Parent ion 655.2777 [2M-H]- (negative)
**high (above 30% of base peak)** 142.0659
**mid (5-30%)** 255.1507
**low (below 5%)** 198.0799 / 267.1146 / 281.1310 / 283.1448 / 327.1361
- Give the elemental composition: C18H20N2O4
- Exercise: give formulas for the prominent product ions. 281.1310 C17H17N2O2-, 255.1507 C16H19N2O-, 142.0659 C10H8N-
- What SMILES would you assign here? Cc1cc(C(=O)N(CC(=O)O)C2CCOCC2)c2ccccc2n1
- Instrument: Bruker timsTOF Pro 2
- Energy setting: 60 eV
- Collision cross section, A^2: 254.6
